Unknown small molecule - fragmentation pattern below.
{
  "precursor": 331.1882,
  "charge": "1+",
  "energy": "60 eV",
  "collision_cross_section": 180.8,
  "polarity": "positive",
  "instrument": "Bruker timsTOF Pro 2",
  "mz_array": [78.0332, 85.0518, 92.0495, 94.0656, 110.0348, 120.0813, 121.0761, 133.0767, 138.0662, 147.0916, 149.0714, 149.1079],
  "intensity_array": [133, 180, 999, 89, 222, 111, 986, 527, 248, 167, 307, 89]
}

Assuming [M+H]+, what neutral mass results? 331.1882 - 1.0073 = 330.1809 Da.
The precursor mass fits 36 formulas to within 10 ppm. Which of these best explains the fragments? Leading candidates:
C16H22N6O2 +1.5 ppm, 100%
C11H23ClN10 +4.1 ppm, 100%
C14H21F3N6 +8.9 ppm, 100%
In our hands C16H22N6O2 and C11H23ClN10 covered the product ions equally; we went with C16H22N6O2 (+1.5 ppm, RDBE 9).
Top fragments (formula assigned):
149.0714 C8H9N2O+, loss of C8H14N4O
147.0916 C9H11N2+, loss of C7H12N4O2
138.0662 C6H8N3O+, loss of C10H15N3O
133.0767 C8H9N2+, loss of C8H14N4O2
121.0761 C7H9N2+, loss of C9H14N4O2
110.0348 C4H4N3O+, loss of C12H19N3O
92.0495 C6H6N+, loss of C10H17N5O2
Explained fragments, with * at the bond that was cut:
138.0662 *C(=O)Nc1cnn(CC)c1
110.0348 *C(=O)Nc1cnn(*)c1
92.0495 *Cc1cccnc1*
Result: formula C16H22N6O2, SMILES CCn1cc(NC(=O)NCc2cccnc2N2CCOCC2)cn1
